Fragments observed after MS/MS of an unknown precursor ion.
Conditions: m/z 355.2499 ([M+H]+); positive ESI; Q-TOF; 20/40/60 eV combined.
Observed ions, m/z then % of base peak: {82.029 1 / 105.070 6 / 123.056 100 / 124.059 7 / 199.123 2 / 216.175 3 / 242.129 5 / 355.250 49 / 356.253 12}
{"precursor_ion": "C21H31N4O+", "formula": "C21H30N4O", "groups": "amide, tertiary amine, benzene ring, piperidine, pyrazole", "name": "N-({2-[(3,5-dimethylpiperidin-1-yl)methyl]phenyl}methyl)-1,3-dimethyl-1H-pyrazole-4-carboxamide", "smiles": "Cc1nn(C)cc1C(=O)NCc1ccccc1CN1CC(C)CC(C)C1"}
